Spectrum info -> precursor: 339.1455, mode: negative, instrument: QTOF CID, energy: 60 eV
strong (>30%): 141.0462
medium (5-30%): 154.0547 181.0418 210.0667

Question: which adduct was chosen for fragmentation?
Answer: [M-H]-
Question: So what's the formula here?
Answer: C18H20N4O3
Question: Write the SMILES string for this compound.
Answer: COCC1CN(C(=O)CN2Cc3c(cnn3-c3ccccc3)C2=O)C1
Question: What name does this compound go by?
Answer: 5-{2-[3-(methoxymethyl)azetidin-1-yl]-2-oxoethyl}-1-phenyl-1H,4H,5H,6H-pyrrolo[3,4-c]pyrazol-4-one
